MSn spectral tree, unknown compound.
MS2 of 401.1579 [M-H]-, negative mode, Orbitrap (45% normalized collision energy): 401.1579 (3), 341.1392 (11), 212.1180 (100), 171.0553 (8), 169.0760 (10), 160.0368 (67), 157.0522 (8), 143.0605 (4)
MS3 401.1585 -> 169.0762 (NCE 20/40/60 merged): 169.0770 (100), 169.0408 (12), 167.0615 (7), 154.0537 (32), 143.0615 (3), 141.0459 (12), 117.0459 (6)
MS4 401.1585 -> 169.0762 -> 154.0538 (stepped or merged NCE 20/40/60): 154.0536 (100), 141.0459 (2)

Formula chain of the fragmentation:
C21H20F3N4O- -(C10H11F3N2O)-> C11H9N2- -(CH3)-> C10H6N2-
formula: C21H21F3N4O
smiles: O=C(CN1CCC(c2nc3ccccc3[nH]2)CC1)Nc1ccccc1C(F)(F)F
